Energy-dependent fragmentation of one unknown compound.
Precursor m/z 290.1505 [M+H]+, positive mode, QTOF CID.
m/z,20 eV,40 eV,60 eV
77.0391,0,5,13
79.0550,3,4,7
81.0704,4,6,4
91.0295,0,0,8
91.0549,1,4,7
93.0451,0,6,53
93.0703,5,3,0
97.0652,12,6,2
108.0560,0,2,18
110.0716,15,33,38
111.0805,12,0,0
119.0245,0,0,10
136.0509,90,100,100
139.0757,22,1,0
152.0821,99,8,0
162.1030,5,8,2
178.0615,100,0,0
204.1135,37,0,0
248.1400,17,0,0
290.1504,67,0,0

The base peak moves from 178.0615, C8H8N3O2+, at the lowest energy to 136.0509, C6H6N3O+, at the highest.
1. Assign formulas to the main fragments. 248.1400 C13H18N3O2+; 204.1135 C11H14N3O+; 178.0615 C8H8N3O2+; 152.0821 C7H10N3O+; 139.0757 C8H11O2+; 136.0509 C6H6N3O+; 119.0245 C6H3N2O+; 111.0805 C7H11O+
2. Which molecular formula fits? C15H19N3O3
3. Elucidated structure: CC(=O)Nc1cccnc1NC(=O)C1CCOC1C1CC1
